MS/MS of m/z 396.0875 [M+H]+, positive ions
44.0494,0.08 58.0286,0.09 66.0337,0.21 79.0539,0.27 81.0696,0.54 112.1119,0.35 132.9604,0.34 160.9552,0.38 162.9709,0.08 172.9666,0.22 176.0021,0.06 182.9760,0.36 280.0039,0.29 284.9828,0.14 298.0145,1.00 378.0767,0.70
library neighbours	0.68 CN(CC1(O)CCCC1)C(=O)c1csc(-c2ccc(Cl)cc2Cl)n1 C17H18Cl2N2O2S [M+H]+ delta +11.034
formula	C18H19Cl2N3O3
fragments	378.0767 C18H18Cl2N3O2+, 298.0145 C12H10Cl2N3O2+, 81.0696 C6H9+
smiles	CN(CC1(O)CCCC1)C(=O)c1ccc(Oc2cccc(Cl)c2Cl)nn1
instrument	Orbitrap ID-X, MSn scans merged into one pseudo-MS2
collision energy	stepped or merged NCE 15/20/40/60
